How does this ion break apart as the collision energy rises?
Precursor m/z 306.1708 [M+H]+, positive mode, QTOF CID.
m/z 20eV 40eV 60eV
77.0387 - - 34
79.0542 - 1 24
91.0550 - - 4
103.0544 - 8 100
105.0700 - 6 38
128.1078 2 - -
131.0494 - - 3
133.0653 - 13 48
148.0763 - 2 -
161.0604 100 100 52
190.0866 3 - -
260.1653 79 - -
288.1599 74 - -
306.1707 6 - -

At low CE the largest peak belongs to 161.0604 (C10H9O2+); by high CE, 103.0544 (C8H7+) is largest.
Q: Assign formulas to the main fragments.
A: 288.1599 C17H22NO3+; 260.1653 C16H22NO2+; 161.0604 C10H9O2+; 133.0653 C9H9O+; 105.0700 C8H9+; 103.0544 C8H7+; 79.0542 C6H7+; 77.0387 C6H5+
Q: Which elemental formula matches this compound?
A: C17H23NO4
Q: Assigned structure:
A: CCC(CC)(CNC(=O)c1ccc2c(c1)CCOC2)C(=O)O
Q: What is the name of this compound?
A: 2-{[(3,4-dihydro-1H-2-benzopyran-6-yl)formamido]methyl}-2-ethylbutanoic acid
